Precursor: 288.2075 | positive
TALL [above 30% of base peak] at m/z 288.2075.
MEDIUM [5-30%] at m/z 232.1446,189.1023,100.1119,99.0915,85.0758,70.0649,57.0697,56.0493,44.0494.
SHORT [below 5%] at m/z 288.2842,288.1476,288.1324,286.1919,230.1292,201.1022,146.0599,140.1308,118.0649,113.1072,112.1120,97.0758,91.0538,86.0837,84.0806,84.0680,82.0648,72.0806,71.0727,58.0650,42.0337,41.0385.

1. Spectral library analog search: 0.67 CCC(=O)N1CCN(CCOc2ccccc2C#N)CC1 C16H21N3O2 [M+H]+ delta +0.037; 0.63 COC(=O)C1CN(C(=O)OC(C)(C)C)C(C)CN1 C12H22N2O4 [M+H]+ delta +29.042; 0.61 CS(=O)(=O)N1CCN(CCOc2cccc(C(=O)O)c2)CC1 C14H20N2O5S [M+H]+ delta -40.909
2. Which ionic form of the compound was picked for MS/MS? [M+H]+
3. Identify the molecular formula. C17H25N3O
4. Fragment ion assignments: 232.1446 C13H18N3O+; 189.1023 C11H13N2O+; 99.0915 C5H11N2+; 70.0649 C4H8N+; 57.0697 C4H9+
5. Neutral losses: C4H8 (butene) to 232.1446
6. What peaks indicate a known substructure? 57.0697 = butyl cation
7. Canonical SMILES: CC(C)CN1CCN(CCOc2cccc(C#N)c2)CC1
8. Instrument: Orbitrap ID-X
9. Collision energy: merged NCE 20/45/60
